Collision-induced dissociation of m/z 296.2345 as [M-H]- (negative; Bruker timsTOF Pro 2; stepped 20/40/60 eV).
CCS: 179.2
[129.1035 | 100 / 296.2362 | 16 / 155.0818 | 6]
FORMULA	C16H31N3O2
FRAGMENTS	155.0818 C7H11N2O2-; 129.1035 C6H13N2O-
SMILES	CC(C)(C)C(NC(=O)NCC1CCCCCCC1)C(N)=O
